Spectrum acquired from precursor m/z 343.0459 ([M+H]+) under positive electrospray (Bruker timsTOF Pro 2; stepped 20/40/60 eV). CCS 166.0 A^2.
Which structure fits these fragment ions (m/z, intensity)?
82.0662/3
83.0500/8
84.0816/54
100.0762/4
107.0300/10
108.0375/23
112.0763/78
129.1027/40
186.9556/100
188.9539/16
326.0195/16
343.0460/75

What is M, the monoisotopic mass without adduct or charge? 342.0379
What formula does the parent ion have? C14H17BrFN2O2+
Assign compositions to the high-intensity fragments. 326.0195 C14H14BrFNO2+, 186.9556 C7H5BrF+, 129.1027 C6H13N2O+, 112.0763 C6H10NO+, 108.0375 C7H5F+, 107.0300 C7H4F+, 84.0816 C5H10N+, 83.0500 C5H7O+
m/z 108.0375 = C7H5F+
What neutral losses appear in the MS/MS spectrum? H3N (ammonia) to 326.0195
What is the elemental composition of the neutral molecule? C14H16BrFN2O2
Give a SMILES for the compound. c1c(F)ccc(Br)c1CC(=O)N1CC(C)C(C(N)=O)C1
